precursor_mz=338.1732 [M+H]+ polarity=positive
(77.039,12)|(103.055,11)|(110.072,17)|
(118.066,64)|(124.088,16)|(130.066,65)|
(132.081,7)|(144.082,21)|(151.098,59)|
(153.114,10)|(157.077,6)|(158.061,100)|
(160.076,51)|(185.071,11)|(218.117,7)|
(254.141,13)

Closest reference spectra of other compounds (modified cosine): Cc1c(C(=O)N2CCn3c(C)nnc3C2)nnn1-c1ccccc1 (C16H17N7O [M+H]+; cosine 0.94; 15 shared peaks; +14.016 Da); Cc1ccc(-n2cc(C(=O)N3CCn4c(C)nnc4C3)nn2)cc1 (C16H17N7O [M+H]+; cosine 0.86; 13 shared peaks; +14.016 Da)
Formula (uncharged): C17H19N7O
Parent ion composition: C17H20N7O+
What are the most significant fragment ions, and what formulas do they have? 218.117 C9H12N7+, 153.114 C7H13N4+, 151.098 C7H11N4+, 124.088 C6H10N3+, 110.072 C5H8N3+, 77.039 C6H5+
List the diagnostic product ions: 77.039 = phenyl
Enter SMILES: CCc1nnc2n1CCN(C(=O)c1nnn(-c3ccccc3)c1C)C2
Instrument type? Bruker timsTOF Pro 2
Energy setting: 40 eV
CCS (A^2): 188.0
